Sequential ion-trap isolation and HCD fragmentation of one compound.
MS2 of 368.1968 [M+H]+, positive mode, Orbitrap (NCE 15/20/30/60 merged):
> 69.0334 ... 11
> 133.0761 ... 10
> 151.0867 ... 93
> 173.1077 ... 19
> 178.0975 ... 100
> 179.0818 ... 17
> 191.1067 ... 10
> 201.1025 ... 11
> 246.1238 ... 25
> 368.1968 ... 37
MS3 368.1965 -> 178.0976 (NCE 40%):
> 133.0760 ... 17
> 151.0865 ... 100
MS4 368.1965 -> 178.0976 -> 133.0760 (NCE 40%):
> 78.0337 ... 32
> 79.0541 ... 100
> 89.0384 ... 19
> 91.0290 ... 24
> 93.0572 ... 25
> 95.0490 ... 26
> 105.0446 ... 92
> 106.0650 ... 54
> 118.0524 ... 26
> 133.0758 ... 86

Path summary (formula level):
C21H26N3O3+ -(C12H14O2)-> C9H12N3O+ -(CH3NO)-> C8H9N2+
Formula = C21H25N3O3
Smiles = Cc1ccc(OCCCC(=O)N2CCCc3ccc(C(N)=O)nc32)cc1C
